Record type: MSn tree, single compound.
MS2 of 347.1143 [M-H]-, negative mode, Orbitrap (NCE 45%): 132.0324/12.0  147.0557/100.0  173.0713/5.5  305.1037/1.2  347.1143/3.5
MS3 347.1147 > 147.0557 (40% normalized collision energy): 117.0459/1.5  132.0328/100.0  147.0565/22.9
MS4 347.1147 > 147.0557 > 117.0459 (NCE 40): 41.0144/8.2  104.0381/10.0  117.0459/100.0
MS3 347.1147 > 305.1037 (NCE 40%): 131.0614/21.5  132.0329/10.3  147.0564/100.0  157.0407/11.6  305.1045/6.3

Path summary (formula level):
C19H15N4O3- -(C11H8N2O2)-> C8H7N2O- -(CH2O)-> C7H5N2-
C19H15N4O3- -(C2H2O)-> C17H13N4O2-
Formula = C19H16N4O3
Smiles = Cc1ccc(NC(=O)c2ccc3[nH]c(=O)n(C)c3c2)cc1-c1ncco1
